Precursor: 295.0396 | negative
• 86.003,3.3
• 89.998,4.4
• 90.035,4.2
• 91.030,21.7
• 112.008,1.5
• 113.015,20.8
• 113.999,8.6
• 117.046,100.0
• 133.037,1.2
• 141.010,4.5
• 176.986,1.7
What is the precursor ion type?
[M-H]-
Molecule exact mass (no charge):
296.0465
Composition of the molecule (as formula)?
C15H9ClN4O
Moieties:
amide; nitrile; benzene ring; pyridine; imidazole; aryl chloride
Q: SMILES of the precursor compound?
c1cn2cc(C(=O)Nc3ccc(Cl)c(C#N)c3)ccc2n1
Instrument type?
Bruker timsTOF Pro 2
CE:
60 eV
CCS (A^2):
166.0
